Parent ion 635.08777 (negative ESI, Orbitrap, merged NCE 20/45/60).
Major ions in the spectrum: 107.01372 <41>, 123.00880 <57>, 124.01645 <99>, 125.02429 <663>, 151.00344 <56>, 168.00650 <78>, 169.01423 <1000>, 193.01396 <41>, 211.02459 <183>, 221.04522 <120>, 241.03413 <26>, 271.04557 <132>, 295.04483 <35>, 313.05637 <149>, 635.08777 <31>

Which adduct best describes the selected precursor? [M-H]-. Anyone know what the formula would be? C27H24O18. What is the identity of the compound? 1,3,6-Tris-o-(3,4,5-trihydroxybenzoyl)hexopyranose. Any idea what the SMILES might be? O=C(OCC1OC(OC(=O)c2cc(O)c(O)c(O)c2)C(O)C(OC(=O)c2cc(O)c(O)c(O)c2)C1O)c1cc(O)c(O)c(O)c1.
